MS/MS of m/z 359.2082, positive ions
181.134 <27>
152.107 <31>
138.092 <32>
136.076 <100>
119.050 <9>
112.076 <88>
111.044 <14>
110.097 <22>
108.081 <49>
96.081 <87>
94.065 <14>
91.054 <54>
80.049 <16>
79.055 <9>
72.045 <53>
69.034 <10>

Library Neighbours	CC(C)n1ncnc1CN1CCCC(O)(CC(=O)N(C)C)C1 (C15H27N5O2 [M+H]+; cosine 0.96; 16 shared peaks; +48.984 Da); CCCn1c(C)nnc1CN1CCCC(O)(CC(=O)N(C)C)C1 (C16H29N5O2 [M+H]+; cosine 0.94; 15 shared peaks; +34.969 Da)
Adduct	[M+H]+
Formula	C19H26N4O3
Fragments	152.107 C9H14NO+, 138.092 C8H12NO+, 136.076 C8H10NO+, 112.076 C6H10NO+, 108.081 C7H10N+, 96.081 C6H10N+, 91.054 C7H7+, 72.045 C3H6NO+
Diagnostic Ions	91.054 = benzyl/tropylium
Rdbe	9
Smiles	CN(C)C(=O)CC1(O)CCCN(Cc2nc(Cc3ccccc3)no2)C1
Instrument	Bruker timsTOF Pro 2
Collision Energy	60 eV
Ccs	184.0
